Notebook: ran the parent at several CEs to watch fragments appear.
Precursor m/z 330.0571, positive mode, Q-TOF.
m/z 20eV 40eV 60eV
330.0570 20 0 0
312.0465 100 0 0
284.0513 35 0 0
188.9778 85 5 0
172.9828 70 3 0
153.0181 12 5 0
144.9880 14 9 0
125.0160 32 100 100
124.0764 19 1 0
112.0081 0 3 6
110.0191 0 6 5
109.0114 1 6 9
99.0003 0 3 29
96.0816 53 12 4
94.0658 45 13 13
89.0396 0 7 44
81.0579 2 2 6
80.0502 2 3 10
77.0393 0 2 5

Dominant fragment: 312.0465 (C14H15ClNO3S+) at low energy, 125.0160 (C7H6Cl+) at high energy.
Question: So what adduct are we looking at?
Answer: [M+H]+
Question: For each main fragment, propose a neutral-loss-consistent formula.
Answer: 312.0465 C14H15ClNO3S+, 284.0513 C13H15ClNO2S+, 188.9778 C7H6ClO2S+, 172.9828 C7H6ClOS+, 144.9880 C6H6ClS+, 125.0160 C7H6Cl+, 124.0764 C7H10NO+, 96.0816 C6H10N+
Question: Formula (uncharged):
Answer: C14H16ClNO4S
Question: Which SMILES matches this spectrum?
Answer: Cc1cc(Cl)ccc1S(=O)(=O)N1CC2CC1(C(=O)O)C2C
